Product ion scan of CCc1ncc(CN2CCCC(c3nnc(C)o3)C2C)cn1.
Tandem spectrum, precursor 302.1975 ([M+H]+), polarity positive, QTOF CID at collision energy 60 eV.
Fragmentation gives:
major [>30%] | 94.0656
moderate [5-30%] | 80.0498 93.0573 106.0526 121.0766 124.0878 139.0873
minor [<5%] | 77.0387 83.0605 92.0497 105.0448 123.0920 136.0869 137.0713
CCS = 179.0
